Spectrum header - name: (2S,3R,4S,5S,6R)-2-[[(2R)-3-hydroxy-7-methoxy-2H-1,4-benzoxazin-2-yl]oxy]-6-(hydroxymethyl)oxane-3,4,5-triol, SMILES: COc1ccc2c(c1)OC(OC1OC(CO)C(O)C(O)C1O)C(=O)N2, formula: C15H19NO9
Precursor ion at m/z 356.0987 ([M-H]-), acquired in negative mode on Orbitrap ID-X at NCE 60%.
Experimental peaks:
BEGIN PEAKS
194.0451 -> 3;
179.0219 -> 16;
166.0505 -> 7;
150.0193 -> 10;
149.0114 -> 5;
148.0400 -> 10;
138.0557 -> 100;
135.0322 -> 3;
133.0165 -> 25;
123.0322 -> 80;
122.0244 -> 55;
105.0216 -> 6;
71.0135 -> 6;
59.0135 -> 22;
44.9978 -> 2;
41.9982 -> 3
END PEAKS
